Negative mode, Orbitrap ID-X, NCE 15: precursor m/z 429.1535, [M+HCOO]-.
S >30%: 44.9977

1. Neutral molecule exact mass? 384.1546
2. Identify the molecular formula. C18H20N6O4
3. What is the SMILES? Cn1cc(C(=O)NCC2CCN(C(=O)c3ncoc3-c3ccon3)CC2)cn1
